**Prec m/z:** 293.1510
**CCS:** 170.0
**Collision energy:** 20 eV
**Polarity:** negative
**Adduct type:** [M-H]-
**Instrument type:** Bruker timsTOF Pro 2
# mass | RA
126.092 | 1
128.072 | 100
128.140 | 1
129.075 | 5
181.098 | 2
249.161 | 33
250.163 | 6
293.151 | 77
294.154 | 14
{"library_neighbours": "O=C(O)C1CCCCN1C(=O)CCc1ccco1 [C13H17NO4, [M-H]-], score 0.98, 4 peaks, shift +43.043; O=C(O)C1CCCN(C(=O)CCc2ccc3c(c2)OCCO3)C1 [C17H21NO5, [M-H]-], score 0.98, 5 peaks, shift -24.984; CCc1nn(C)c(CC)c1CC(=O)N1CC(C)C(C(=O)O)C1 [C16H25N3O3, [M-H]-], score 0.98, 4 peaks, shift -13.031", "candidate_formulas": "C15H22N2O4 (+1.1 ppm), C12H23FN2O5 (-2.8 ppm), C8H19F5N6 (-2.9 ppm), C13H27FN2S2 (-5.8 ppm), C13H21F3N2O2 (+9.4 ppm); 21 CHNOPSFCl formulas within 10 ppm", "formula": "C15H22N2O4", "neutral_losses": "CO2 (carbon dioxide) to 249.161", "smiles": "Cc1noc(C)c1C(C)CC(=O)N1CCCC(C(=O)O)C1"}
